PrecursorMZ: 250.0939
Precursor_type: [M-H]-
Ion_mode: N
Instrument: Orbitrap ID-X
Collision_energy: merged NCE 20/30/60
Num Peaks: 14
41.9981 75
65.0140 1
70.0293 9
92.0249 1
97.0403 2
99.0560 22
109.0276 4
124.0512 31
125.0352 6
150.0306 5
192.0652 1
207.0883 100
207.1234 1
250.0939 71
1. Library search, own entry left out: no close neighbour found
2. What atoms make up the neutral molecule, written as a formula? C10H13N5O3
3. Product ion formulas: 207.0883 C9H11N4O2-; 150.0306 C6H4N3O2-; 125.0352 C5H5N2O2-; 124.0512 C5H6N3O-; 109.0276 C4H3N3O-; 99.0560 C4H7N2O-; 70.0293 C3H4NO-; 41.9981 CNO-
4. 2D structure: COc1nccc(NC(=O)N2CCNC(=O)C2)n1
